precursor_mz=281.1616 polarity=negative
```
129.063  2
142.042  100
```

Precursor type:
[M-H]-
What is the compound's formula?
C13H22N4O3
Total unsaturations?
5
What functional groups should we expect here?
alcohol; urea; pyrazole
Give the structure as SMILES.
CC(C)c1nn(C)cc1NC(=O)NC1(CO)CCOC1
MS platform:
Bruker timsTOF Pro 2
Which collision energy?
20/40/60 eV combined
Collision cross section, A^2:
195.2
